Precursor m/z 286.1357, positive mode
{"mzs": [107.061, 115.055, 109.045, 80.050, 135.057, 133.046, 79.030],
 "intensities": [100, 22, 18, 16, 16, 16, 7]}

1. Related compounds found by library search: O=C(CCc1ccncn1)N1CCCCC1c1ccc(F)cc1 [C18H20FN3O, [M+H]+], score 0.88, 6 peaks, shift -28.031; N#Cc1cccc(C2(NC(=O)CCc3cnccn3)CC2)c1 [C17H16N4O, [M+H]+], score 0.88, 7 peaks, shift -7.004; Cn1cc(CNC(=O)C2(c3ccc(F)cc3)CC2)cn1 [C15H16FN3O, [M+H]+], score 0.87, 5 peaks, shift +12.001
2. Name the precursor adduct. [M+H]+
3. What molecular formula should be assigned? C16H16FN3O
4. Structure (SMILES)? O=C(CCc1ccncn1)N1CCC1c1ccccc1F
5. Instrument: Bruker timsTOF Pro 2
6. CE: 60 eV
7. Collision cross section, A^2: 163.6
